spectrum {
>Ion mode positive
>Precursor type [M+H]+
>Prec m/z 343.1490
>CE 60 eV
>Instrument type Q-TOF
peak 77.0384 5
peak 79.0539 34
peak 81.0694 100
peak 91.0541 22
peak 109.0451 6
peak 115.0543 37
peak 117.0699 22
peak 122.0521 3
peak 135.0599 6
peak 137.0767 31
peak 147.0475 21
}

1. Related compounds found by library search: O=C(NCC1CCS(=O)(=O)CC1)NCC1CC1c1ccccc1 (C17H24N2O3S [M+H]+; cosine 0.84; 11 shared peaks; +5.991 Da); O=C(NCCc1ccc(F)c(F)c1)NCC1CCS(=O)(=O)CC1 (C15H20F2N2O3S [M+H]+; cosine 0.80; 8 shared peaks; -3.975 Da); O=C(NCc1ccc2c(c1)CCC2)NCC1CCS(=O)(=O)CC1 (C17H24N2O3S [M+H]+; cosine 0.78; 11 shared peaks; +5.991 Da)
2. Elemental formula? C16H23FN2O3S
3. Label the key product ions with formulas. 137.0767 C9H10F+, 117.0699 C9H9+, 115.0543 C9H7+, 81.0694 C6H9+, 79.0539 C6H7+
4. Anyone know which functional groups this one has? sulfone, urea, benzene ring, aryl fluoride
5. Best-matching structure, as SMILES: O=S1(=O)CCC(CNC(=O)NCCc2ccc(F)cc2C)CC1
